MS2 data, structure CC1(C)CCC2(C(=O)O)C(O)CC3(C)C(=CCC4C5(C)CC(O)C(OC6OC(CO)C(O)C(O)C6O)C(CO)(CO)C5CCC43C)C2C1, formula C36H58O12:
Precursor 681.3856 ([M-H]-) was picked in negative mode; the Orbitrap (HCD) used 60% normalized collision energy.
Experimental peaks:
HIGH:
59.0132 [C2H3O2-]	71.0132 [C3H3O2-]	89.0237 [C3H5O3-]	101.0238 [C4H5O3-]
MID:
85.0288 [C4H5O2-]	113.0238 [C5H5O3-]	119.0341 [C4H7O4-]	391.2995
